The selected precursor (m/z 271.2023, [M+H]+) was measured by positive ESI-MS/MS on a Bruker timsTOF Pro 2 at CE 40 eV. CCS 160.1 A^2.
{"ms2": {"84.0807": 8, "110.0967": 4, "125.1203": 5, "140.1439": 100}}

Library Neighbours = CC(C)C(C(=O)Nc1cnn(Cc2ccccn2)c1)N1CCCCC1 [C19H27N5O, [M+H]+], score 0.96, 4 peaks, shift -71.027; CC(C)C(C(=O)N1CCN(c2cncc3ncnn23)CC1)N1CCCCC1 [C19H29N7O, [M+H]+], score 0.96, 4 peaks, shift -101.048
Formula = C14H26N2O3
Precursor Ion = C14H27N2O3+
Fragments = 140.1439 C9H18N+, 125.1203 C8H15N+, 84.0807 C5H10N+
Smiles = CC(C)C(C(=O)N(C)C(C)C(=O)O)N1CCCCC1
